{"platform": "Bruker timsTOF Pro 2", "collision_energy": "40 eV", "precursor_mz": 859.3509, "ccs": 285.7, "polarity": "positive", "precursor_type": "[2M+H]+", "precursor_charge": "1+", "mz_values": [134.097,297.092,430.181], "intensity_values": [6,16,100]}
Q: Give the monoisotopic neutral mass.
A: 429.1722
Q: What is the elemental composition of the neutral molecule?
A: C22H27N3O4S
Q: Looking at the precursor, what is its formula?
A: C44H55N6O8S2+
Q: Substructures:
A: amide; sulfone; tertiary amine; benzene ring; piperazine
Q: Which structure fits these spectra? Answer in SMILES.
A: CN1CCN(C(=O)c2ccc(S(=O)(=O)CC(=O)N(C)C)cc2)C(c2ccccc2)C1
